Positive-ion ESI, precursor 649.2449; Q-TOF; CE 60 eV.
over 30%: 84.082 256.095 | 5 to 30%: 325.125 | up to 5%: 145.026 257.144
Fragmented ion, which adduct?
[2M+H]+
Give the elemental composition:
C15H15F3N4O
Determine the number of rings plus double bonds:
9
Functional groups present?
amide, benzene ring, piperidine, aryl fluoride
Library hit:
1-[4-(1H-1,2,3-triazol-1-yl)piperidin-1-yl]-2-(2,4,5-trifluorophenyl)ethan-1-one
In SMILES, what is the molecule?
O=C(Cc1cc(F)c(F)cc1F)N1CCC(n2ccnn2)CC1
